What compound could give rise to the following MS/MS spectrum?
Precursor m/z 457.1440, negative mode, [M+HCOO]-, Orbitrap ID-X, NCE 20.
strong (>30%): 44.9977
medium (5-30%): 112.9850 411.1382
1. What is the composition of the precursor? C23H25N2O6S-
2. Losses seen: CH2O2 (formic acid from the adduct) to 411.1382
3. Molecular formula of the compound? C22H24N2O4S
4. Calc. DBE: 12
5. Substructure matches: amide; aniline nitrogen; sulfonamide; benzene ring; furan
6. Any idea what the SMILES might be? c1(C)cc(N(Cc2ccc(C(=O)NCc3ccco3)cc2)S(C)(=O)=O)ccc1C
